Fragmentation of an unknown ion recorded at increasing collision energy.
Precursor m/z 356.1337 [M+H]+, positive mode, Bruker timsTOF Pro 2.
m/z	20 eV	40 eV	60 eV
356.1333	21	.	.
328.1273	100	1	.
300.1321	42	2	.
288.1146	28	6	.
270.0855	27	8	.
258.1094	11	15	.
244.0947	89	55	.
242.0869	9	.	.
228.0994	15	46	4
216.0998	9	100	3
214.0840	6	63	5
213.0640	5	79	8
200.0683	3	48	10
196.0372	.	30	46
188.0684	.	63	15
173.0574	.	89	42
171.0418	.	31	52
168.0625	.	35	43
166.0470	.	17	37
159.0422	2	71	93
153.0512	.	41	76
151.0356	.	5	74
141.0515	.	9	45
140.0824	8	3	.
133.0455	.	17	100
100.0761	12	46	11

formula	C15H16F3N5O2
smiles	CC1COC(c2cccc(C(F)(F)F)c2)CN1C(=O)Cn1cnnn1
